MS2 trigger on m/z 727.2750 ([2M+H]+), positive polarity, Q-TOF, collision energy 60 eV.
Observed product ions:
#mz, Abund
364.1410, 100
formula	C19H17N5O3
fragments	364.1410 C19H18N5O3+
